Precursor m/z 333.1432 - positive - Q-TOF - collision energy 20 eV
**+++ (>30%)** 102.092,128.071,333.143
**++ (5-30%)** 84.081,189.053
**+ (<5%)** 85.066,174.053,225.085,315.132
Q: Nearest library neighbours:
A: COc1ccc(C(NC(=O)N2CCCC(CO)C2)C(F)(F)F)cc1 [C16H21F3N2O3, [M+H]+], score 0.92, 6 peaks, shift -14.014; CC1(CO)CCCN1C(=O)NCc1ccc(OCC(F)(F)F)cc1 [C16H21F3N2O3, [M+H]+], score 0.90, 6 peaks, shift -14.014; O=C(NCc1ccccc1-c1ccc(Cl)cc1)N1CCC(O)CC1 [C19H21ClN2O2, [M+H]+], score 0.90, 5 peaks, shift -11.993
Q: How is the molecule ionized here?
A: [M+H]+
Q: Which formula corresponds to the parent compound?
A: C15H19F3N2O3
Q: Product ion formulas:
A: 189.053 C9H8F3O+, 128.071 C6H10NO2+, 102.092 C5H12NO+, 84.081 C5H10N+
Q: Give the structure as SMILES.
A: COc1ccc(C(NC(=O)N2CCCC2CO)C(F)(F)F)cc1
